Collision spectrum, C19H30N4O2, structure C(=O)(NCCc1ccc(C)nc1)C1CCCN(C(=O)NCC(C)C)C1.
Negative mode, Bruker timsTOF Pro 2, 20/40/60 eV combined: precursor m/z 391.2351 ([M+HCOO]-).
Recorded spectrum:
106.067 Th / 17 <C7H8N-> | 127.086 Th / 2 <C6H11N2O-> | 246.162 Th / 100 <C14H20N3O-> | 345.232 Th / 22 | 345.241 Th / 4
